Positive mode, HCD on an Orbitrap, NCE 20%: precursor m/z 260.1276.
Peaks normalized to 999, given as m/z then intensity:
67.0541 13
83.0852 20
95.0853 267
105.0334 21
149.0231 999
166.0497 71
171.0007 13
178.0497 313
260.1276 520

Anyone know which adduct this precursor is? [M+H]+. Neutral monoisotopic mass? 259.1208. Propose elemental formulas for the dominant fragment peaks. 178.0497 C9H8NO3+, 149.0231 C8H5O3+, 95.0853 C7H11+. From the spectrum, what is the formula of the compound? C15H17NO3. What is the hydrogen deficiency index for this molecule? 8. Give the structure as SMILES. CC1(C)C2CN(C(=O)c3ccc(C(=O)O)cc3)CC21.
